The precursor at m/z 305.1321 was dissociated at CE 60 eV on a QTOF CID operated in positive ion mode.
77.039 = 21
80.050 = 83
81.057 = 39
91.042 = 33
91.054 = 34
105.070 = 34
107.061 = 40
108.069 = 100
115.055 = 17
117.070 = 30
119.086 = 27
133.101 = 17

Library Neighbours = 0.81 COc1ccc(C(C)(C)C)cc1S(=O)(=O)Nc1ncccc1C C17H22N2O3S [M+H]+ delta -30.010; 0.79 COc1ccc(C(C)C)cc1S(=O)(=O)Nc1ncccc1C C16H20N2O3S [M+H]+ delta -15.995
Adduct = [M+H]+
Candidate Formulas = C16H17F5 (-0.7 ppm), C16H20N2O2S (+0.9 ppm), C13H21FN2O3S (-2.9 ppm), C11H21ClN6S (+3.7 ppm), C13H18F2N2O4 (+4.5 ppm); 42 CHNOPSFCl formulas within 10 ppm
Formula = C16H20N2O2S
Fragments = 119.086 C9H11+; 117.070 C9H9+; 115.055 C9H7+; 108.069 C6H8N2+; 107.061 C6H7N2+; 91.042 C6H5N+; 80.050 C5H6N+; 77.039 C6H5+
Diagnostic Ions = 77.039 = phenyl
Smiles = Cc1cccnc1NS(=O)(=O)c1c(C)c(C)cc(C)c1C
Name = 2,3,5,6-tetramethyl-N-(3-methylpyridin-2-yl)benzene-1-sulfonamide
